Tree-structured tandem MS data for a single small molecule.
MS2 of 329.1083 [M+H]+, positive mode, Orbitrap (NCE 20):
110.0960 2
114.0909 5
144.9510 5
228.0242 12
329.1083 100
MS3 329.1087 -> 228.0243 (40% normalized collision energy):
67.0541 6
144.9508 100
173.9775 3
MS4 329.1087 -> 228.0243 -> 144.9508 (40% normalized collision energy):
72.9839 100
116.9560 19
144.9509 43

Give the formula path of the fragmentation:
C15H22ClN2O2S+ -(C5H11NO)-> C10H11ClNOS+ -(C5H9N)-> C5H2ClOS+
Formula: C15H21ClN2O2S
Smiles: COC1CCN(C2CCN(C(=O)c3ccc(Cl)s3)CC2)C1
